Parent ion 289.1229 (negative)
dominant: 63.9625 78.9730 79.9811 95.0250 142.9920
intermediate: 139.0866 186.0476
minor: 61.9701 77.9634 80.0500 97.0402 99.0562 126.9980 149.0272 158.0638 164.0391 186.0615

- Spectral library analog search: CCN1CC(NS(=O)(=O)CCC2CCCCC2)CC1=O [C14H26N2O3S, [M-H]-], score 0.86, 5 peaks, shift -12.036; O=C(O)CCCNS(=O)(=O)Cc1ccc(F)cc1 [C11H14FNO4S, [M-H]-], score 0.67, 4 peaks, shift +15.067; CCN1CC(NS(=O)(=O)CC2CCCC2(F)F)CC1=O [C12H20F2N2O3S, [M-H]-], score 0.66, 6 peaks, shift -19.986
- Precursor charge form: [M-H]-
- What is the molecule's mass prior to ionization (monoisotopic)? 290.1300
- Which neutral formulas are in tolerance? C12H22N2O4S (+0.5 ppm), C11H20FN4O2P (-2.1 ppm), C8H15F5N6 (+8.1 ppm); 29 CHNOPSFCl formulas within 10 ppm
- Elemental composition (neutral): C12H22N2O4S
- Major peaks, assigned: 142.9920 C4H3N2O2S-, 95.0250 C4H3N2O-, 79.9811 H2NO2S-, 78.9730 HNO2S-, 63.9625 O2S-
- Give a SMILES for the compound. CC(C)N1CC(NS(=O)(=O)CC2CCOC2)CC1=O
- MS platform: Bruker timsTOF Pro 2
- Collision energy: 60 eV
- Collision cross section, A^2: 171.2
